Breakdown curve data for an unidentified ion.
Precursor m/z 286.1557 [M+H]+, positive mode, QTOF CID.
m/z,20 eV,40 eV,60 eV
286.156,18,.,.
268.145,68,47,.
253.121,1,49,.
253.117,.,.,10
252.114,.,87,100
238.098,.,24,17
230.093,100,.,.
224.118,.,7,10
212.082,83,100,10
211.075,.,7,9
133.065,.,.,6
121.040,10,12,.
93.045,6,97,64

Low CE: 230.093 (C12H12N3O2+) most intense. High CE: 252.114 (C15H14N3O+) most intense.
- Product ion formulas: 268.145 C16H18N3O+, 253.121 C15H15N3O+, 252.114 C15H14N3O+, 238.098 C14H12N3O+, 230.093 C12H12N3O2+, 224.118 C14H14N3+, 212.082 C12H10N3O+, 121.040 C6H5N2O+
- MolecularFormula: C16H19N3O2
- What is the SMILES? Cc1cnc(C(=O)Nc2cc(C(C)(C)C)ccc2O)cn1
